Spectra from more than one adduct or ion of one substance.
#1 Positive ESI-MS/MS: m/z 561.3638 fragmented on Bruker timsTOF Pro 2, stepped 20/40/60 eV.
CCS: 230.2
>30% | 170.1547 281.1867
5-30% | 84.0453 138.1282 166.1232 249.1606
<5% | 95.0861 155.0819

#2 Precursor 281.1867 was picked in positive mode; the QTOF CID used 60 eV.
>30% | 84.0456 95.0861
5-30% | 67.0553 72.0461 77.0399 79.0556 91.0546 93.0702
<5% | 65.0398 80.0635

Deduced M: 280.1783 from 561.3638 as [2M+H]+, 280.1794 from 281.1867 as [M+H]+.
Formula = C15H24N2O3
Fragments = from the [M+H]+ precursor, 95.0861 C7H11+; 93.0702 C7H9+; 91.0546 C7H7+; 84.0456 C4H6NO+; 67.0553 C5H7+
Smiles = COCCN(CC1CC=CCC1)C(=O)C1CCC(=O)N1
